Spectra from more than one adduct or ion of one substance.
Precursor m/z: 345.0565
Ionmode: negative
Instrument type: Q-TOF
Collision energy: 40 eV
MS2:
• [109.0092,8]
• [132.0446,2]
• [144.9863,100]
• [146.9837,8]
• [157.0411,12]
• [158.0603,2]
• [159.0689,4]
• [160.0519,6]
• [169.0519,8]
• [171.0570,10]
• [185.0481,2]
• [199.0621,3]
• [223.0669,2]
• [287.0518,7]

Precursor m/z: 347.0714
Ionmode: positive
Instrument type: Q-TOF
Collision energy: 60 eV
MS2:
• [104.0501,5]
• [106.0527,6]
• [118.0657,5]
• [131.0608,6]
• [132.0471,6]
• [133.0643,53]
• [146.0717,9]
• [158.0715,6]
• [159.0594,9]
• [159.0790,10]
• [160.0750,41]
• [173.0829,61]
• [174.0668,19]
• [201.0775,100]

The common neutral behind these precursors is 346.0638 from 345.0565 as [M-H]-; 346.0641 from 347.0714 as [M+H]+.
Formula: C16H12ClFN4O2
Fragments: from the [M-H]- precursor, 199.0621 C10H7N4O-; 169.0519 C9H5N4-; 144.9863 C6H3ClFO-; 109.0092 C6H2FO-
Smiles: c1c(F)ccc(OCC(=O)Nc2ccc(-c3nnc[nH]3)cc2)c1Cl
Name: 2-(2-chloro-4-fluorophenoxy)-N-[4-(4H-1,2,4-triazol-3-yl)phenyl]acetamide
